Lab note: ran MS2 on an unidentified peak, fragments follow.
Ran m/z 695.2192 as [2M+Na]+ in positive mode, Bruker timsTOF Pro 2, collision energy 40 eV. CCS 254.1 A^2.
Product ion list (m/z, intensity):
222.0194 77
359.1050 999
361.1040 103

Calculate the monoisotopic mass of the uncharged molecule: 336.1144
Report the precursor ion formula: C32H40N4NaO8S2+
What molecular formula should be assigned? C16H20N2O4S
What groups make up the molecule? carboxylic acid, amide, pyrrolidine, thiazole
Which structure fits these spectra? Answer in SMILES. O=C(O)C1C2CCCC2CN1C(=O)c1csc(C2CCCO2)n1
